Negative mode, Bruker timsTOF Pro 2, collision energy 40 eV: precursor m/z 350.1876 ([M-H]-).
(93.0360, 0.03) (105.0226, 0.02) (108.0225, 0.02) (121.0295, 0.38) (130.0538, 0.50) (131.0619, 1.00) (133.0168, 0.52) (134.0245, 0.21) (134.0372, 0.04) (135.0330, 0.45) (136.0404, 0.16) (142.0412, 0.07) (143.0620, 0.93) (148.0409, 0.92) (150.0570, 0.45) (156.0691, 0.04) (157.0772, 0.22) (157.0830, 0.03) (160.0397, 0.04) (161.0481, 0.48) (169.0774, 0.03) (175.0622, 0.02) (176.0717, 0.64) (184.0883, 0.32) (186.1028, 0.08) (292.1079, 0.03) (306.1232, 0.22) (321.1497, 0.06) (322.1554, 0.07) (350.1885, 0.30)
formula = C21H25N3O2
smiles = CCOc1ccc(CN2CCCC2c2nc3ccccc3[nH]2)cc1OC
name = 2-{1-[(4-ethoxy-3-methoxyphenyl)methyl]pyrrolidin-2-yl}-1H-1,3-benzodiazole
